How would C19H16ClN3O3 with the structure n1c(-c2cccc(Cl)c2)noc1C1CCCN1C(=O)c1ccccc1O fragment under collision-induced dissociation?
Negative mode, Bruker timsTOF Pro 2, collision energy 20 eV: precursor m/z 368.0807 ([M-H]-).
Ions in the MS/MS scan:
{"ms2": [[118.029, 7, "C7H4NO-"], [145.041, 26, "C8H5N2O-"], [188.071, 89, "C11H10NO2-"], [203.039, 59, "C11H8ClN2-"], [213.067, 46], [248.060, 7, "C12H11ClN3O-"], [368.081, 100, "C19H15ClN3O3-"]]}
